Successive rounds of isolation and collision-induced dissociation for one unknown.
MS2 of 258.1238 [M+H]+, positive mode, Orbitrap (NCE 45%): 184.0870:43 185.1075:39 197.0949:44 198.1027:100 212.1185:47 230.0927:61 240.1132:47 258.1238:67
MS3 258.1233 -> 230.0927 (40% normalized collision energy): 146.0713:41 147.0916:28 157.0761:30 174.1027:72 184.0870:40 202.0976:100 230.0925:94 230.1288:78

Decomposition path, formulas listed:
C14H16N3O2+ -(C2H4)-> C12H12N3O2+
FORMULA	C14H15N3O2
SMILES	Cn1nc(C2CC2)c2c(C(=O)O)cc(C3CC3)nc21
